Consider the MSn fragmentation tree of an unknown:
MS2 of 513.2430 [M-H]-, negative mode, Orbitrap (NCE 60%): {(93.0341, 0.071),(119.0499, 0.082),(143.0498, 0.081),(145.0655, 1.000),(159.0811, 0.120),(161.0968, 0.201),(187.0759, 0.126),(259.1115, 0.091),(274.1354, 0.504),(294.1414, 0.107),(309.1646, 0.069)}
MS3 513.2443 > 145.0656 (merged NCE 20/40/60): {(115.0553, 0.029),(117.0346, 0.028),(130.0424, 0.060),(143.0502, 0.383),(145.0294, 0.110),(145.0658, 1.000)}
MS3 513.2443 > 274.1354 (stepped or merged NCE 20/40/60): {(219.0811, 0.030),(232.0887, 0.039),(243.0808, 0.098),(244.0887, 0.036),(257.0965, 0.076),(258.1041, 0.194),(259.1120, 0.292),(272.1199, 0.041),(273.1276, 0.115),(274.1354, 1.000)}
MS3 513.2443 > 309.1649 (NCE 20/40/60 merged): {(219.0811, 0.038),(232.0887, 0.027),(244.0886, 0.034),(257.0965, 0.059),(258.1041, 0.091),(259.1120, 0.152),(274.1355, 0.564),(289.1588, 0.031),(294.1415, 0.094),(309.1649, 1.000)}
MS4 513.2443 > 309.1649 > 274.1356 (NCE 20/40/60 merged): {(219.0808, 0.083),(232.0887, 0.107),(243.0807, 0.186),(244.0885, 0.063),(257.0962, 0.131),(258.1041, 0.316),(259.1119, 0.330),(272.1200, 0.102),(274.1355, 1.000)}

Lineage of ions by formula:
C33H34FO4- -(C23H25FO3)-> C10H9O-
C33H34FO4- -(C13H16FO3)-> C20H18O-
C33H34FO4- -(C9H13FO4)-> C24H21-
Formula: C33H35FO4
Smiles: c1(-c2ccc(COc3cccc(C(CC(=O)O)C4CC4)c3)cc2C2=CCCC2(C)C)cc(OC)ccc1F
